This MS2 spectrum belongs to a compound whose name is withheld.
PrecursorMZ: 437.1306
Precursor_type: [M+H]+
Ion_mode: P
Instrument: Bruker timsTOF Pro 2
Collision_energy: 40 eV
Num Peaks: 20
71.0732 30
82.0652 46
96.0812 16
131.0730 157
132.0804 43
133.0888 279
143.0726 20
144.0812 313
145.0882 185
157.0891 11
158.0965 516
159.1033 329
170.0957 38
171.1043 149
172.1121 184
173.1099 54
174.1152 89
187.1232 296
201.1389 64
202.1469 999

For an [M+H]+ ion, the uncharged species has mass 437.1306 - 1.0073 = 436.1233 Da.
Elemental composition C21H25ClN2O4S (+2.2 ppm, RDBE 10), picked from 270 formulas within 10 ppm.
Product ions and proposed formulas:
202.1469 C13H18N2+, loss of C8H8ClO4S
187.1232 C12H15N2+, loss of C9H11ClO4S
158.0965 C11H12N+, loss of C10H14ClNO4S
144.0812 C10H10N+, loss of C11H16ClNO4S
133.0888 C9H11N+, loss of C12H15ClNO4S
Note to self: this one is COc1cc(Cl)c(S(=O)(=O)N2c3ccc(C)cc3C3CN(C)CCC32)cc1OC, C21H25ClN2O4S.
